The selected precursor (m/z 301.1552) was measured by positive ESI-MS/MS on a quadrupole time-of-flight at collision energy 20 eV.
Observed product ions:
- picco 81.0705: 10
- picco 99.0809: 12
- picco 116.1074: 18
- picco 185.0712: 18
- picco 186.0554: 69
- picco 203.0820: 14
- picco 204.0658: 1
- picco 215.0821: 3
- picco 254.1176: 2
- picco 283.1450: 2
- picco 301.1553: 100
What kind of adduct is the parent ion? [M+H]+. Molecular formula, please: C17H20N2O3. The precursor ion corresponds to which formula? C17H21N2O3+. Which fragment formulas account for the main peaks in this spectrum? 203.0820 C11H11N2O2+, 186.0554 C11H8NO2+, 185.0712 C11H9N2O+, 116.1074 C6H14NO+, 99.0809 C6H11O+. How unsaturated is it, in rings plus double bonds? 9. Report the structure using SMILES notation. Cc1cccc2c(O)c(C(=O)NC3CCCOCC3)cnc12.
